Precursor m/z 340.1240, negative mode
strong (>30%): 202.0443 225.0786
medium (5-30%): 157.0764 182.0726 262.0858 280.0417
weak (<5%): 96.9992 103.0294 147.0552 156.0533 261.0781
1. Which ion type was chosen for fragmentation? [M-H]-
2. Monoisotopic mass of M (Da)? 341.1310
3. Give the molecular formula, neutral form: C17H19N5OS
4. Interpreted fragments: 202.0443 C10H8N3S-, 182.0726 C11H8N3-, 157.0764 C10H9N2-
5. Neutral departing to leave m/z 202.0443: C7H10N2O
6. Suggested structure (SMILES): CN(C)Cc1csc(NC(=O)c2cccn2Cc2ccncc2)n1
7. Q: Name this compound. N-{4-[(dimethylamino)methyl]-1,3-thiazol-2-yl}-1-[(pyridin-4-yl)methyl]-1H-pyrrole-2-carboxamide
8. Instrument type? Bruker timsTOF Pro 2
9. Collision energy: 40 eV
10. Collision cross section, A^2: 184.0
